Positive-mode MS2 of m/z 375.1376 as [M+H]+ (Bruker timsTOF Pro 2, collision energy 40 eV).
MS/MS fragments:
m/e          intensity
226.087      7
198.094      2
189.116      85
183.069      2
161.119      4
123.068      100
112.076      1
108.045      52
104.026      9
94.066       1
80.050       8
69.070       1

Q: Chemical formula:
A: C19H22N2O4S
Q: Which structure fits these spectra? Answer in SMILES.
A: c1cc(C(=O)N2CCCCC2)ccc1S(=O)(=O)Nc1ccccc1OC
